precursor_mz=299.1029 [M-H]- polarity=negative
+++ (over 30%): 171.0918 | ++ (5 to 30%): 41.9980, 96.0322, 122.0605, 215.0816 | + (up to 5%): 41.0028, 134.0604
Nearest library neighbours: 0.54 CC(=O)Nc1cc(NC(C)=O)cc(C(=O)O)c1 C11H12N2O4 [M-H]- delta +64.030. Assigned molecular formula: C16H16N2O4. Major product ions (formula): 122.0605 C7H8NO-; 41.9980 CNO-. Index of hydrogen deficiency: 10. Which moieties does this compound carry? amide, benzene ring. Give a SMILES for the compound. CC(=NNC(=O)c1cccc(C)c1)c1c(O)cc(C)oc1=O. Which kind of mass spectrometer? Orbitrap ID-X. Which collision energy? NCE 60%.
